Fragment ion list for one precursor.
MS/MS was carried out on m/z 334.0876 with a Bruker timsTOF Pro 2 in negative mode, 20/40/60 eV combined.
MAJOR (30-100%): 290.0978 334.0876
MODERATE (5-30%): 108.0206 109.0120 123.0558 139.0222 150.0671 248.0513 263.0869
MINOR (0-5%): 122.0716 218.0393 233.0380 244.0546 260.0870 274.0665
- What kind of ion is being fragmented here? [M-H]-
- Neutral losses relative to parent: CO2 (carbon dioxide) to 290.0978
- State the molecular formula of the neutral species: C15H17N3O4S
- What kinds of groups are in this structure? carboxylic acid, amide, thiophene, pyrazole
- Proposed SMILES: CC(C)(C(=O)O)n1cc(NC(=O)c2cc3c(s2)CCOC3)cn1
